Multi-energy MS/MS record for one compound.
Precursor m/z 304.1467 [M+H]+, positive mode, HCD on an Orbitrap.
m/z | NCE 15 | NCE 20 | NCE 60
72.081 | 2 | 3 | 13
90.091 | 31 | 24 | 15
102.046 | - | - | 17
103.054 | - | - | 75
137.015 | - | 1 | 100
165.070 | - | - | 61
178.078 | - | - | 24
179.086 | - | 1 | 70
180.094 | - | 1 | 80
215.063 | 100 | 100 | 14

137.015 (C8H6Cl+) becomes the base peak at high energy, while 215.063 (C14H12Cl+) holds that role at low energy.
Formula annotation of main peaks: 215.063 C14H12Cl+, 180.094 C14H12+, 179.086 C14H11+, 178.078 C14H10+, 165.070 C13H9+, 137.015 C8H6Cl+, 103.054 C8H7+, 102.046 C8H6+. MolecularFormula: C18H22ClNO. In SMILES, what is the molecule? CN(C)CCOC(C)(c1ccccc1)c1ccc(Cl)cc1. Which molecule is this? Chlorphenoxamine.
